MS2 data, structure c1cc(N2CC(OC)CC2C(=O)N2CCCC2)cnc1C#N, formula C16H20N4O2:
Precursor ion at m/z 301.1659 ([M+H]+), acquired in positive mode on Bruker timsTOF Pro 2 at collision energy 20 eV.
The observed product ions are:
mz,intensity,formula
72.081,21,C4H10N+
170.072,11,C10H8N3+
198.066,7,C11H8N3O+
202.098,100,C11H12N3O+
204.112,3,C11H14N3O+
230.093,50,C12H12N3O2+
301.166,83,C16H21N4O2+
Ion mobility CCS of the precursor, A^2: 174.1
